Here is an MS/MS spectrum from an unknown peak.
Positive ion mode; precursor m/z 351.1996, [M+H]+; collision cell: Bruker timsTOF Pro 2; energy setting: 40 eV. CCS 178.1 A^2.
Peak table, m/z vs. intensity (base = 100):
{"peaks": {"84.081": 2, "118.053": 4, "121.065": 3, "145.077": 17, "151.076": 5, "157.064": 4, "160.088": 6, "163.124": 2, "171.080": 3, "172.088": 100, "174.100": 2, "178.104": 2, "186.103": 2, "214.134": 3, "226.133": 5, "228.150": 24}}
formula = C18H24F2N4O
smiles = CC1(C)Cc2c(cnn2-c2ccccn2)CN(CCOCC(F)F)C1
